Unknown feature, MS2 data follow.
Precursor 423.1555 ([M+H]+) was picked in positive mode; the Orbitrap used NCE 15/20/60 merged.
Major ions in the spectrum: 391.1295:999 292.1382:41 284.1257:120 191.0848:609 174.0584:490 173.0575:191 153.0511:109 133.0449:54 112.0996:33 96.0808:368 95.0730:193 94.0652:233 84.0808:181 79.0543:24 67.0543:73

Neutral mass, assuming [M+H]+: 423.1555 - 1.0073 = 422.1482 Da.
Elemental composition C18H25F3N2O4S (-1.2 ppm, RDBE 6), picked from 99 formulas within 5 ppm.
Annotated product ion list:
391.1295 C17H22F3N2O3S+, loss of methanol (CH4O)
191.0848 C7H15N2O2S+, loss of C11H11F3O2
174.0584 C7H12NO2S+, loss of C11H14F3NO2
173.0575 C9H8F3+, loss of C9H18N2O4S
96.0808 C6H10N+, loss of C12H16F3NO4S
95.0730 C6H9N+, loss of C12H17F3NO4S
94.0652 C6H8N+, loss of C12H18F3NO4S
Substructures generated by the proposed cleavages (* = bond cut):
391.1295 *C1(CNC(=O)CCc2ccc(C(F)(F)F)cc2)CCN(S(C)(=O)=O)CC1
191.0848 *NCC1(*)CCN(S(C)(=O)=O)CC1
174.0584 *CC1(*)CCN(S(C)(=O)=O)CC1
173.0575 *CCc1ccc(C(F)(F)F)cc1
With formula C18H25F3N2O4S, the structure that explains the spectrum is COC1(CNC(=O)CCc2ccc(C(F)(F)F)cc2)CCN(S(C)(=O)=O)CC1.
